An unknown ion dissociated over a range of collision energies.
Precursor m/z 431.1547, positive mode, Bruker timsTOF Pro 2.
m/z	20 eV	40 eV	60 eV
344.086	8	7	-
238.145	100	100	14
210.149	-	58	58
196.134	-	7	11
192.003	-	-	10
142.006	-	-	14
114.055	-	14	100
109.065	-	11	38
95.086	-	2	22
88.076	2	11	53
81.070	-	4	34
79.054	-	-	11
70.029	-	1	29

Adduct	[M+H]+
Fragments	210.149 C12H20NO2+; 196.134 C11H18NO2+; 192.003 C7H5ClF2NO+; 142.006 C6H5ClNO+; 114.055 C5H8NO2+; 109.065 C7H9O+; 95.086 C7H11+; 88.076 C4H10NO+
Formula	C20H25ClF2N2O4
Smiles	O=C(CC1(CC(=O)N2CCOCC2)CCCC1)Nc1ccc(OC(F)F)c(Cl)c1
Name	N-[3-chloro-4-(difluoromethoxy)phenyl]-2-{1-[2-(morpholin-4-yl)-2-oxoethyl]cyclopentyl}acetamide
